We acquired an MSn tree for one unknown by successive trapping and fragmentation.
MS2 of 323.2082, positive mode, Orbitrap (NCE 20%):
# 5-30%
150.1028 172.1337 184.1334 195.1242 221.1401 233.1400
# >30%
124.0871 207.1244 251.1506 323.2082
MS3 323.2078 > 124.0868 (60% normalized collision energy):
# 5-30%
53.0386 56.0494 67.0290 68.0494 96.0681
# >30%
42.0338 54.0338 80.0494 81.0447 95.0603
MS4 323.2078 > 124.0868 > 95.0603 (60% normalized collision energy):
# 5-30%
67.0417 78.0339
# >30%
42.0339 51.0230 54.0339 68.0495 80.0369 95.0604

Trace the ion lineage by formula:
C16H27N4O3+ -(C10H17NO3)-> C6H10N3+ -(CH3N)-> C5H7N2+
Q: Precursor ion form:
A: [M+H]+
Q: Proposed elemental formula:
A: C16H26N4O3
Q: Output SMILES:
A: Cc1cc(N2CCC(N3CC(CO)OC(C)(C)C3)C2=O)n(C)n1
